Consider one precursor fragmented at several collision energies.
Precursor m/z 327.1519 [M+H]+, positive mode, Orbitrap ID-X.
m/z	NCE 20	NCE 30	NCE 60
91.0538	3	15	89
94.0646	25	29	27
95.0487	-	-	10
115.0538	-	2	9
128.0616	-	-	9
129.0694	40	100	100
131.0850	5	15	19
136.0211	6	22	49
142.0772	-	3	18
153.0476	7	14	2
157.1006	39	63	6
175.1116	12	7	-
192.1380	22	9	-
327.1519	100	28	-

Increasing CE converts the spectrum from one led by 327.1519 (C19H23N2OS+) to one led by 129.0694 (C10H9+).
FRAGMENTS: 192.1380 C12H18NO+; 175.1116 C12H15O+; 157.1006 C12H13+; 153.0476 C7H9N2S+; 142.0772 C11H10+; 136.0211 C7H6NS+; 131.0850 C10H11+; 129.0694 C10H9+
FORMULA: C19H22N2OS
SMILES: S=C(NCC1(c2ccccc2)CCOCC1)Nc1ccccc1
NAME: 1-phenyl-3-[(4-phenyloxan-4-yl)methyl]thiourea
